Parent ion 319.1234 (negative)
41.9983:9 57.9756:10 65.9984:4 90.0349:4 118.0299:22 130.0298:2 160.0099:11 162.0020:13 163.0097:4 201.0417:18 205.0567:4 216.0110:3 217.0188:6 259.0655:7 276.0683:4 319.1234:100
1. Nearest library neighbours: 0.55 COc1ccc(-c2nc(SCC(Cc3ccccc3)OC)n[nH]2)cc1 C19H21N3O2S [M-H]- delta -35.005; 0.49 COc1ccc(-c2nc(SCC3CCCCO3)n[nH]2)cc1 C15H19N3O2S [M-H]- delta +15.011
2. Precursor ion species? [M-H]-
3. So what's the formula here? C15H20N4O2S
4. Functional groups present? aniline nitrogen, thioether, benzene ring
5. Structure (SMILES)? CCCSc1n[nH]c(=O)nc1Nc1ccccc1OC(C)C
6. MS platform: Orbitrap ID-X, MSn scans merged into one pseudo-MS2
7. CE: merged NCE 20/40/45/60
